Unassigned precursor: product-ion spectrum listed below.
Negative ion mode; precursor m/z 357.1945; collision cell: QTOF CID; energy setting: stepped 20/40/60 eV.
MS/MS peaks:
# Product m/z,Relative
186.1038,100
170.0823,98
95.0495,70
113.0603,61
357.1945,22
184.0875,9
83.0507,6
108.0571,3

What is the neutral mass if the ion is [M-H]-? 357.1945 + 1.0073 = 358.2018 Da.
Tolerance 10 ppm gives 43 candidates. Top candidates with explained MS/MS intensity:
C17H31N2O4P -1.0 ppm, 100%
C10H31N8O2PS -2.9 ppm, 99%
C10H28FN8O3P +3.3 ppm, 99%
C19H26N4O3 +3.6 ppm, 100%
Fragment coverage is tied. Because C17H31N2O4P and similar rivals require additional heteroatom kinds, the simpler C19H26N4O3 is chosen (+3.6 ppm; RDBE 9).
Fragment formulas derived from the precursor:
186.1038 C11H12N3-, loss of C8H13NO3
184.0875 C11H10N3-, loss of C8H15NO3
170.0823 C8H12NO3-, loss of C11H13N3
113.0603 C6H9O2-, loss of C13H16N4O
95.0495 C6H7O-, loss of C13H18N4O2
Confirmed: Cc1cc(NC(=O)NCC2(CO)CCOCC2)n(Cc2ccccc2)n1 (C19H26N4O3).
